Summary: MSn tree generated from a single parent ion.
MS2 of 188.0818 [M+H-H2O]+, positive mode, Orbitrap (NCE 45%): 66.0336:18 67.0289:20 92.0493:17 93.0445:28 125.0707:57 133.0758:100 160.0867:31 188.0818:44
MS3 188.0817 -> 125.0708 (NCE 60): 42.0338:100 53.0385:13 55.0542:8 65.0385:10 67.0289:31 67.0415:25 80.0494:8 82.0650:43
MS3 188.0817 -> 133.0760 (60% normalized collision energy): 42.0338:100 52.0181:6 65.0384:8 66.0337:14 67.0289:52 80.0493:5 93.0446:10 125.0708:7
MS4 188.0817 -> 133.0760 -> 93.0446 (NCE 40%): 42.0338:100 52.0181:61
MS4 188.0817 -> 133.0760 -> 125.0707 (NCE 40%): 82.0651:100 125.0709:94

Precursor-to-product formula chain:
C10H10N3O+ -(C2HNO)-> C8H9N2+ -(C3H4)-> C5H5N2+
{"formula": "C10H11N3O2", "smiles": "Cc1cc(C)n2nc(C)c(C(=O)O)c2n1", "name": "2,5,7-trimethylpyrazolo[1,5-a]pyrimidine-3-carboxylic acid"}
